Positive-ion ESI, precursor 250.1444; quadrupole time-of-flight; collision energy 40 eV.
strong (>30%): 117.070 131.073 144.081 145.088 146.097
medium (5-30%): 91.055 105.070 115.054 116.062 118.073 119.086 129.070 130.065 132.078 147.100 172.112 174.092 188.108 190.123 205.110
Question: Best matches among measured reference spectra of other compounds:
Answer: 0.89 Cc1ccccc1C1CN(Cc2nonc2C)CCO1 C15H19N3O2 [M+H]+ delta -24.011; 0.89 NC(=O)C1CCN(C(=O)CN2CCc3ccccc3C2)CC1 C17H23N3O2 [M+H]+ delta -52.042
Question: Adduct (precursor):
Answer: [M+H]+
Question: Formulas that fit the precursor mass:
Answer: C11H20FNO4 (-2.1 ppm), C14H19NO3 (+2.5 ppm), C12H21F2NS (+3.4 ppm), C12H16FN5 (-7.4 ppm); 8 CHNOPSFCl formulas within 10 ppm
Question: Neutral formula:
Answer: C14H19NO3
Question: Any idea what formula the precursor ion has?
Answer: C14H20NO3+
Question: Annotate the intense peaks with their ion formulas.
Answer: 146.097 C10H12N+; 145.088 C10H11N+; 144.081 C10H10N+; 131.073 C9H9N+; 117.070 C9H9+
Question: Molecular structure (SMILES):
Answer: Cc1ccccc1C1CN(CCC(=O)O)CCO1
